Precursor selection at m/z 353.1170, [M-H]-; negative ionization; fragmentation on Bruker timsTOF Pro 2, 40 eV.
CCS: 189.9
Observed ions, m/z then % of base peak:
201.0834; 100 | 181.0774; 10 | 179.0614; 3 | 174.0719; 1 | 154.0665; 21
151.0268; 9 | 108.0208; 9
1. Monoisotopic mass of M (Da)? 354.1241
2. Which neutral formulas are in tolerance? C17H15FN6O2 (+0.6 ppm), C15H24ClFO6 (-0.8 ppm), C15H20FN4O3P (-4.0 ppm), C14H21F3N2O3S (+5.0 ppm); 89 CHNOPSFCl formulas within 10 ppm
3. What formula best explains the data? C17H15FN6O2
4. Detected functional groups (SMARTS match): amide, benzene ring, pyrazole, aryl fluoride
5. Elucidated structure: c1cccc(F)c1-n1nc(C(=O)Nc2cc(C(N)=O)n[nH]2)c2c1CCC2
